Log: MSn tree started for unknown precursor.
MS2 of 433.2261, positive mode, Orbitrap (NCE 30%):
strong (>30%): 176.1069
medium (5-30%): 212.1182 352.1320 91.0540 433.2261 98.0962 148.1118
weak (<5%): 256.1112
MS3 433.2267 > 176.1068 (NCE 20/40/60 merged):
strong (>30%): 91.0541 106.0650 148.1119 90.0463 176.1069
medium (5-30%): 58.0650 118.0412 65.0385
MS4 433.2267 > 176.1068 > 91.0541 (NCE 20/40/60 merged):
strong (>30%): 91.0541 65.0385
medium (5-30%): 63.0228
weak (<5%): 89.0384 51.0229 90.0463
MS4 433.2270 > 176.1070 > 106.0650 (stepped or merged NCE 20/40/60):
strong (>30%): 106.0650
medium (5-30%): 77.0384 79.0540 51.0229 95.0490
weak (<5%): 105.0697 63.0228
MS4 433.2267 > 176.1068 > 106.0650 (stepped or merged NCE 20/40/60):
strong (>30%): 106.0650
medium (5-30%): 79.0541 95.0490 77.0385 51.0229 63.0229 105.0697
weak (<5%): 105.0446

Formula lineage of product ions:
C22H33N4O3S+ -(C11H19N3O2S)-> C11H14NO+ -(C4H7NO)-> C7H7+
C22H33N4O3S+ -(C11H19N3O2S)-> C11H14NO+ -(C4H6O)-> C7H8N+
C22H33N4O3S+ -(C11H19N3O2S)-> C11H14NO+ -(C4H6O)-> C7H8N+
Q: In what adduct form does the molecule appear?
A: [M+H]+
Q: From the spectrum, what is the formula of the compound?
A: C22H32N4O3S
Q: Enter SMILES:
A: Cc1nn(Cc2ccc(C(=O)NC(C)C)cc2)c(C)c1S(=O)(=O)N1CCC(C)CC1
Q: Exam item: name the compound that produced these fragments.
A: 4-({3,5-DIMETHYL-4-[(4-METHYLPIPERIDIN-1-YL)SULFONYL]-1H-PYRAZOL-1-YL}METHYL)-N-(PROPAN-2-YL)BENZAMIDE
